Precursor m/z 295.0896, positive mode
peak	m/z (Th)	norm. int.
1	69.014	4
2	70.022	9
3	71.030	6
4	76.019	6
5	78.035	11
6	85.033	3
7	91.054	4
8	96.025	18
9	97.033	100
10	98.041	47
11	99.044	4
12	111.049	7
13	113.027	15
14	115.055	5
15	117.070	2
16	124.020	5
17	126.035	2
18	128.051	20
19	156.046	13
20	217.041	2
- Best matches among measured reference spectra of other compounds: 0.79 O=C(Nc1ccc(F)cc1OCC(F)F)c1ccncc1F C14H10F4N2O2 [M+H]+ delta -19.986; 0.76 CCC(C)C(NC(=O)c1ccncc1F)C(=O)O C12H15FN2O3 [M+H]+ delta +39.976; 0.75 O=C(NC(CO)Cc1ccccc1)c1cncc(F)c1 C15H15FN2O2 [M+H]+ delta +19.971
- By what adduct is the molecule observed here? [M+H]+
- Candidate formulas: C14H12F2N2O3 (+2.5 ppm), C7H9F3N8O2 (+7.7 ppm), C7H17F3N4OS2 (+9.3 ppm); 51 CHNOPSFCl formulas within 10 ppm
- Formula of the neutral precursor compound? C14H12F2N2O3
- Identify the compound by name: 3-fluoro-N-(5-fluoro-2,4-dimethoxyphenyl)pyridine-4-carboxamide
- Any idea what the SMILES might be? c1cc(C(=O)Nc2cc(F)c(OC)cc2OC)c(F)cn1
- Instrument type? Bruker timsTOF Pro 2
- Collision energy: 60 eV
- Collision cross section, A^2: 171.1
